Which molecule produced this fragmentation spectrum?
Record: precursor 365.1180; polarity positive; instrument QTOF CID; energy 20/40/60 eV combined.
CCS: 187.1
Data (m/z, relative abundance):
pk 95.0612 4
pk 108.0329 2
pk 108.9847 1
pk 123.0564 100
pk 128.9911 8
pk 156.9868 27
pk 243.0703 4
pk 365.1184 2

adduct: [M+H]+
formula: C17H18ClFN4O2
smiles: CCc1[nH]ncc1C(=O)N1CCN(C(=O)c2ccc(F)cc2Cl)CC1
name: 1-(2-chloro-4-fluorobenzoyl)-4-(5-ethyl-1H-pyrazole-4-carbonyl)piperazine
